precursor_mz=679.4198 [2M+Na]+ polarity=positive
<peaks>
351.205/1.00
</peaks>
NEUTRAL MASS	328.2151
FORMULA	C20H28N2O2
PRECURSOR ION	C40H56N4NaO4+
FRAGMENTS	351.205 C20H28N2NaO2+
INSTRUMENT	Bruker timsTOF Pro 2
COLLISION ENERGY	stepped 20/40/60 eV
CCS	272.0
